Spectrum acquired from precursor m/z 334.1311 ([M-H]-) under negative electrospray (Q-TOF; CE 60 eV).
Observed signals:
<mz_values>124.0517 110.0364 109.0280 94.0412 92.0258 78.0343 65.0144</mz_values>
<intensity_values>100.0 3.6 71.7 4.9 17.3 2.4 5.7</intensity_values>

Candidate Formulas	C18H17N5O2 (+0.5 ppm), C8H23F2N7OS2 (+3.0 ppm), C13H17F4N5O (+4.3 ppm), C13H23FN3O4P (-7.9 ppm); 48 CHNOPSFCl formulas within 10 ppm
Formula	C18H17N5O2
Smiles	COc1nccc(NC(=O)NC(c2ccccc2)c2ccncc2)n1
